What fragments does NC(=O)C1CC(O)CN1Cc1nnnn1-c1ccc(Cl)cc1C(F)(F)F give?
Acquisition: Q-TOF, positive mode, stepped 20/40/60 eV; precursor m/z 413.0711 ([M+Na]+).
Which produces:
86.062(0.88)|115.086(0.04)|143.082(1.00)|152.087(0.05)|165.064(0.03)|413.070(0.65)
